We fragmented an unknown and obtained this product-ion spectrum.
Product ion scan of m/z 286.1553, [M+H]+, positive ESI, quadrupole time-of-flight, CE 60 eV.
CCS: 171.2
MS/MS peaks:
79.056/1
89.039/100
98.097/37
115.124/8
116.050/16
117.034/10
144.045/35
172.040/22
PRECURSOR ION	C16H20N3O2+
FRAGMENTS	172.040 C10H6NO2+; 144.045 C9H6NO+; 98.097 C6H12N+
FORMULA	C16H19N3O2
RDBE	9
GROUPS	amide; primary amine; benzene ring; pyridine; piperidine
SMILES	NCC1CCCN(C(=O)c2c[nH]c(=O)c3ccccc23)C1
